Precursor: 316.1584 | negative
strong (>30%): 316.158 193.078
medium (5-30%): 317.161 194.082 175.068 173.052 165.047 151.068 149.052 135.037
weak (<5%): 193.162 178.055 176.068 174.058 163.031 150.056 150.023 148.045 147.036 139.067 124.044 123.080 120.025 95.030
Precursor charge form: [M-H]-. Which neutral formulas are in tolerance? C16H20FN5O (+1.5 ppm), C13H21F2N5O2 (-2.1 ppm), C12H25F2NO6 (+2.2 ppm), C8H24FN7O3S (+3.6 ppm); 24 CHNOPSFCl formulas within 10 ppm. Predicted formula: C16H20FN5O. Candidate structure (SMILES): CC(C)c1nc(CN2CCC(=O)N(C)c3cc(F)ccc32)n[nH]1. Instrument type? Bruker timsTOF Pro 2. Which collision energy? stepped 20/40/60 eV. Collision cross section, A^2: 178.9.
